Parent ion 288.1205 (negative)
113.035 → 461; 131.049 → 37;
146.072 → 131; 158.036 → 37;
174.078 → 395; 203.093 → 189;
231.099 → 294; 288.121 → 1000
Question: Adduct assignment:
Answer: [M-H]-
Question: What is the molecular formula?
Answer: C12H15N7O2
Question: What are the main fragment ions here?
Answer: 231.099 C10H11N6O-, 174.078 C8H8N5-, 113.035 C4H5N2O2-
Question: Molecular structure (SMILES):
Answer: Cn1nnnc1-c1cccc(NC(=O)CNC(=O)CN)c1
Question: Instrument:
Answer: Orbitrap ID-X
Question: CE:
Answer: NCE 20
